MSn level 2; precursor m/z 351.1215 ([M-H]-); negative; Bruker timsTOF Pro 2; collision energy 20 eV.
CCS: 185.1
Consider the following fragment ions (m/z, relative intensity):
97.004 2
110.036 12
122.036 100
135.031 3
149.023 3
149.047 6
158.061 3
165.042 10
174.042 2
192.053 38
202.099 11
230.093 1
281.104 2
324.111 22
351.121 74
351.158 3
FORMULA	C17H16N6O3
GROUPS	amide, lactam, benzene ring, pyrazole
SMILES	C(=O)(Cn1ncn2nccc2c1=O)NC1CC(=O)N(c2ccccc2)C1
NAME	N-(5-oxo-1-phenylpyrrolidin-3-yl)-2-{4-oxo-4H,5H-pyrazolo[1,5-d][1,2,4]triazin-5-yl}acetamide
